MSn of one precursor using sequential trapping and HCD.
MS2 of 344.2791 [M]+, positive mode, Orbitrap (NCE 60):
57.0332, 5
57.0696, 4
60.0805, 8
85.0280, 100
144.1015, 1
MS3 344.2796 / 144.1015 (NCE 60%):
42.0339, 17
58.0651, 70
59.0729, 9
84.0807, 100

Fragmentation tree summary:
C19H38NO4+, minus C12H24O2 gives C7H14NO2+
1. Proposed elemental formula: C19H38NO4+
2. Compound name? Lauroylcarnitine
3. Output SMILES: CCCCCCCCCCCC(=O)OC(CC(=O)O)C[N+](C)(C)C
